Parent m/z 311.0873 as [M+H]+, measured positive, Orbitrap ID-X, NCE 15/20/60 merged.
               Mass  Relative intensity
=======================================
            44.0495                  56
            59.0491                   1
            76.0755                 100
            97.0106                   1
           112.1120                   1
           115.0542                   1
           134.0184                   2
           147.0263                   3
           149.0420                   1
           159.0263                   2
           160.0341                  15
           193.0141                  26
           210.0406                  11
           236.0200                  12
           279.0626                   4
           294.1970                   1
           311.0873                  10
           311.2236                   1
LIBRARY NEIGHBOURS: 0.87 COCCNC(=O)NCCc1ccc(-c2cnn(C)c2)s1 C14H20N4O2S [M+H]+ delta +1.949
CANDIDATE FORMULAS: C12H20FO4PS (-1.2 ppm), C9H11ClN10O (-1.8 ppm), C14H18N2O2S2 (-3.1 ppm), C12H12F2N6S (-3.9 ppm); 32 CHNOPSFCl formulas within 5 ppm
FORMULA: C14H18N2O2S2
FRAGMENTS: 236.0200 C11H10NOS2+; 210.0406 C10H12NS2+; 193.0141 C10H9S2+; 76.0755 C3H10NO+; 44.0495 C2H6N+
SMILES: C(CNC(=O)NCCc1ccc(-c2cccs2)s1)OC
